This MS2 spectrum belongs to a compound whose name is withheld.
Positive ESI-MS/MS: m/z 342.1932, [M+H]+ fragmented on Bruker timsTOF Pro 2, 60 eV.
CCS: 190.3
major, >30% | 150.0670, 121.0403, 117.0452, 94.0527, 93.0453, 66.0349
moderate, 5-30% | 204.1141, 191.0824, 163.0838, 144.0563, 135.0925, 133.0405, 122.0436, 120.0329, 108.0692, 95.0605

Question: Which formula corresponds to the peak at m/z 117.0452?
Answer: C7H5N2+
Question: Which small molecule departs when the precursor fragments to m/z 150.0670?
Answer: C11H16N2O
Question: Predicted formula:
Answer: C18H23N5O2
Question: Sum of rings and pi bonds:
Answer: 10
Question: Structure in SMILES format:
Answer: c1c(C(=O)N2CCC(n3cccn3)CC2)ccnc1NC(=O)C(C)C
